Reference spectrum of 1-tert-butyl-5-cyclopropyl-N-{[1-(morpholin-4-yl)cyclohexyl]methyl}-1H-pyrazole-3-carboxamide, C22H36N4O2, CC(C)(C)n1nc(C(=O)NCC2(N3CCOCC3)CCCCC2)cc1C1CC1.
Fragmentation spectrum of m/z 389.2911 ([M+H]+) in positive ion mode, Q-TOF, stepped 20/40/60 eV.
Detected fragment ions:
strong (>30%): 135.0558 [C7H7N2O+] 152.0825 [C7H10N3O+] 389.2921 [C22H37N4O2+]
medium (5-30%): 95.0859 [C7H11+] 246.1605 [C14H20N3O+] 302.2231 [C18H28N3O+]
weak (<5%): 77.0386 [C6H5+] 88.0759 [C4H10NO+] 112.1128 [C7H14N+] 164.0822 [C8H10N3O+] 208.1452 [C11H18N3O+]
CCS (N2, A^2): 203.8
